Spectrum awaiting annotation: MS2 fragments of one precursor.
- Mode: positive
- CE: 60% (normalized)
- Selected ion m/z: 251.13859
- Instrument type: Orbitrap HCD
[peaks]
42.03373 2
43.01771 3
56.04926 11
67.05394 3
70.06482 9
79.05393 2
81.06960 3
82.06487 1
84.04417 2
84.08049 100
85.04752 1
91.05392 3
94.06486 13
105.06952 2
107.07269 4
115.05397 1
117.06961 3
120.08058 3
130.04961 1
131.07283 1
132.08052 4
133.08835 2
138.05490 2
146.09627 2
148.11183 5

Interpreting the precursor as [M+H]+ gives M = 251.13859 - 1.0073, i.e. 250.1313 Da.
Accurate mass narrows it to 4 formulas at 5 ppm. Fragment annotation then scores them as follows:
C11H20F2N2S -0.8 ppm, 81%
C8H19ClN6O +1.7 ppm, 74%
C13H18N2O3 -1.7 ppm, 99%
C7H19N6O2P +2.4 ppm, 95%
Top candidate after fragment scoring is C13H18N2O3 at -1.7 ppm with RDBE 6.
Fragment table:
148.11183 C10H14N+, loss of C3H5NO3
132.08052 C9H10N+, loss of C4H9NO3
107.07269 C7H9N+, loss of C6H10NO3
94.06486 C6H8N+, loss of C7H11NO3
84.08049 C5H10N+, loss of C8H9NO3; tetrahydropyridinium (piperidine type)
70.06482 C4H8N+, loss of C9H11NO3
56.04926 C3H6N+, loss of C10H13NO3
Q: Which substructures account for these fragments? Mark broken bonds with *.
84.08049 *C1CCCCN1*
What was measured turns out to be CC(=O)N1CCCCC1c1ccc(C(=O)O)n1C, i.e. C13H18N2O3.
